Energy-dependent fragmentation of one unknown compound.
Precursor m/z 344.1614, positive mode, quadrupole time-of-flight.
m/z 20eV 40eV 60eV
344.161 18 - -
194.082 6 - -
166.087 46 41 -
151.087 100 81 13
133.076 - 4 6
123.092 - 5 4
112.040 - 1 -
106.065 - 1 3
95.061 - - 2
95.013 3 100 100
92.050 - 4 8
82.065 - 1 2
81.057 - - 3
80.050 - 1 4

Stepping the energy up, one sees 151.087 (C8H11N2O+) lose its lead to 95.013 (C5H3O2+).
1. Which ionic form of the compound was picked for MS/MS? [M+H]+
2. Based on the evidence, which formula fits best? C18H21N3O4
3. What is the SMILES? Cc1ccc2c(n1)OCCN2C(=O)C(NC(=O)c1ccco1)C(C)C
